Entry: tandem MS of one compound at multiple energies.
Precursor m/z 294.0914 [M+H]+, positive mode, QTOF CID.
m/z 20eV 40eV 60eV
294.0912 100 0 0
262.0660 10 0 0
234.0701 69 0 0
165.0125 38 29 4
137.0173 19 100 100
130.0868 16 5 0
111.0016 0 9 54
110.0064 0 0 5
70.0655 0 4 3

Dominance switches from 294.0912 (C13H16N3O3S+) to 137.0173 (C6H5N2S+) across the collision energy range.
1. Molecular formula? C13H15N3O3S
2. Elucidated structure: COC(=O)C1CCCN1C(=O)Cc1cn2ccsc2n1
